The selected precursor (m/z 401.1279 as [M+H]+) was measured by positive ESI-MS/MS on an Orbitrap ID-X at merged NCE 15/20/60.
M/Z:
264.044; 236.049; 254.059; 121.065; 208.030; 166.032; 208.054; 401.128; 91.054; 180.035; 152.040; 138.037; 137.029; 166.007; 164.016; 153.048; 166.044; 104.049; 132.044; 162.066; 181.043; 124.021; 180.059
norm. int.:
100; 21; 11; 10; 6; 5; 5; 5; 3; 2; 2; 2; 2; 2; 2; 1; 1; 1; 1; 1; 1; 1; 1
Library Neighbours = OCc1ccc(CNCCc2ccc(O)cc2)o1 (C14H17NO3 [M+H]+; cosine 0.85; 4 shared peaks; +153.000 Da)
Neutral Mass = 400.1205
Formula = C19H20N4O4S
Precursor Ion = C19H21N4O4S+
Fragments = 264.044 C11H10N3O3S+; 236.049 C10H10N3O2S+; 121.065 C8H9O+
Diagnostic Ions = 91.054 = benzyl/tropylium
Smiles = COc1cccc(CNC(=O)Cn2ncc3c(c2=O)N(C2CC2)C(=O)CS3)c1
